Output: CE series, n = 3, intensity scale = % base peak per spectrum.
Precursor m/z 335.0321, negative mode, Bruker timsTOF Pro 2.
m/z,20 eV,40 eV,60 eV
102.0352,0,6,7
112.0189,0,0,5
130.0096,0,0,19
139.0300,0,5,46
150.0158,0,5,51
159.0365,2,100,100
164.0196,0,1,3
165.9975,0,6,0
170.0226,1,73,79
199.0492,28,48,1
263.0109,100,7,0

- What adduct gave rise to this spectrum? [M-H]-
- Predicted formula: C12H11F3N2O4S
- SMILES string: CN(CCC(=O)O)S(=O)(=O)c1ccc(C(F)(F)F)c(C#N)c1
